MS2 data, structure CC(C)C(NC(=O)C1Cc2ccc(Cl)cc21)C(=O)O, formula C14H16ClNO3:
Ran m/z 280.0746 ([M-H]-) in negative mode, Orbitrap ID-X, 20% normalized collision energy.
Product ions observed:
{"masses": [41.9981, 116.0712, 139.0315, 153.0108, 165.0107, 193.0784, 236.0842, 280.0742],
 "heights": [550, 776, 211, 47, 549, 80, 279, 1000],
 "ann": ["CNO-", "C5H10NO2-", "C8H8Cl-", "C8H6ClO-", "C9H6ClO-", "", "C13H15ClNO-", "C14H15ClNO3-"]}
